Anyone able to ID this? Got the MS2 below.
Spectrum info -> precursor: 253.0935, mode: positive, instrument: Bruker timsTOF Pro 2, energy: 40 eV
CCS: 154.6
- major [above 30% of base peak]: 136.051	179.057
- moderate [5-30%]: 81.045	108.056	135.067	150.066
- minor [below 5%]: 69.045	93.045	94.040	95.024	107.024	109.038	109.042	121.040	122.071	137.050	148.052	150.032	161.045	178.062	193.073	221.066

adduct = [M+H]+
formula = C10H12N4O4
smiles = COC(=O)CCc1nc2c([nH]1)c(=O)[nH]c(=O)n2C
